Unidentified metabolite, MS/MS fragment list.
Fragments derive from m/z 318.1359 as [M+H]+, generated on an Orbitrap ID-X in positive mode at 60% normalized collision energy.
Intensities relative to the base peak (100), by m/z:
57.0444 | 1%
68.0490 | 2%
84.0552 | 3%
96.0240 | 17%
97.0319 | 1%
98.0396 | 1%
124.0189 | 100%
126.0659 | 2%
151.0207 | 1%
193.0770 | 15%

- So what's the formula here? C15H16FN5O2
- Annotated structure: CC(=O)Nc1cnn(C2CCN(C(=O)c3ccncc3F)C2)c1
